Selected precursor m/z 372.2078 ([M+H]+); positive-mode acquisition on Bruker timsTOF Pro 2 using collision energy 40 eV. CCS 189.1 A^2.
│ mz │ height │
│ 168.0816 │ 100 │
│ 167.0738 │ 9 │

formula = C24H25N3O
fragments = 168.0816 C12H10N+; 167.0738 C12H9N+
groups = amide, secondary amine, benzene ring, pyridine, pyrrolidine
smiles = O=C(c1ccccc1)N1CCC(CNC(c2ccccc2)c2ccccn2)C1
